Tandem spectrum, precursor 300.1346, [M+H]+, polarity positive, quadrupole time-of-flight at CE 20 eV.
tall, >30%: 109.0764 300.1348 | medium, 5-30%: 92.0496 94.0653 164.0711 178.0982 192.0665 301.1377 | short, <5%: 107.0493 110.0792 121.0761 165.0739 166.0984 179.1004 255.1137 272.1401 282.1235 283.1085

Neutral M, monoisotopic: 299.1270
Q: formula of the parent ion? C16H18N3O3+
Which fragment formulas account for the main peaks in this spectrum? 192.0665 C10H10NO3+, 178.0982 C9H12N3O+, 164.0711 C9H10NO2+, 109.0764 C6H9N2+, 92.0496 C6H6N+
If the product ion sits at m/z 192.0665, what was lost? C6H8N2
Deduce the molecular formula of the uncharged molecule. C16H17N3O3
Contained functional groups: amide; benzene ring; pyridine
Structure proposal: O=C(CNC(=O)COc1ccccc1)NCc1cccnc1
